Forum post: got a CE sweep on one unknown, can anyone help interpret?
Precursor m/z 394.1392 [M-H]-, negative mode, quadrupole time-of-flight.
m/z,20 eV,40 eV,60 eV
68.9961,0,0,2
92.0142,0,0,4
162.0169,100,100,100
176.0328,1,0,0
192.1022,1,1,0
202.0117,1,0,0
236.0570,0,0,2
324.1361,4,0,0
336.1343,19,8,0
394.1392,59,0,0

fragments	336.1343 C19H18N3O3-, 162.0169 C6H3F3NO-
formula	C19H20F3N3O3
smiles	CCN(CC)C(=O)c1ccc(NC(=O)COc2cccc(C(F)(F)F)n2)cc1
name	N,N-diethyl-4-(2-{[6-(trifluoromethyl)pyridin-2-yl]oxy}acetamido)benzamide
